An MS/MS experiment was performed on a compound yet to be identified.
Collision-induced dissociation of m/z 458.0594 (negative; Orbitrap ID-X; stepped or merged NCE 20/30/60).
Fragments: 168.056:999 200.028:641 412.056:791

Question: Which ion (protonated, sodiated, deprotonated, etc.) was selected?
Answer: [M+HCOO]-
Question: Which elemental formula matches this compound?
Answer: C18H15N5O3S2
Question: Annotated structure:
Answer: c1ccc2ccc3nnc(SCC(=O)Nc4ccc(S(N)(=O)=O)cc4)n3c2c1
